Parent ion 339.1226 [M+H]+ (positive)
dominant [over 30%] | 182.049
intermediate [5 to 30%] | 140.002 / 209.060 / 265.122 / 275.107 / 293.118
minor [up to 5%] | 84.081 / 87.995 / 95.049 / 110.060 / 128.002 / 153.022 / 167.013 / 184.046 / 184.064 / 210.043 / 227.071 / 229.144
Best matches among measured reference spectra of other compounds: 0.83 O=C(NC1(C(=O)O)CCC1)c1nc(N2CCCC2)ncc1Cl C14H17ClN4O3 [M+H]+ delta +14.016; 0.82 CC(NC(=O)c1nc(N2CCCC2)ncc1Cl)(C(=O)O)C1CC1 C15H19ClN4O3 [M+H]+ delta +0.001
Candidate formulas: C15H19ClN4O3 (+2.2 ppm), C15H27ClO2S2 (+3.6 ppm), C10H20Cl2N8O (+4.8 ppm), C13H16ClFN8 (-5.1 ppm), C15H22Cl2F2N2 (+7.4 ppm); 77 CHNOPSFCl formulas within 10 ppm
Chemical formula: C15H19ClN4O3
Assigned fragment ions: 293.118 C14H18ClN4O+, 265.122 C13H18ClN4+, 182.049 C8H9ClN3+
Structure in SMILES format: C1(NC(=O)c2nc(N3CCCC3)ncc2Cl)(C(=O)O)CCCC1
Instrument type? Bruker timsTOF Pro 2
Energy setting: 40 eV
Collision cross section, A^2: 180.1
